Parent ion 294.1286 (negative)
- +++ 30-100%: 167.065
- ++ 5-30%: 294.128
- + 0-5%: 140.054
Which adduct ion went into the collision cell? [M-H]-. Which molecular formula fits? C14H21N3O2S. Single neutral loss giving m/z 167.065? C6H9NO2. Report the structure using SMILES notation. s1c(NC(=O)NC2CCOC2C)nc2c1CCC2(C)C. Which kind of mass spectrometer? Bruker timsTOF Pro 2. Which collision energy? 20 eV. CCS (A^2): 178.0.
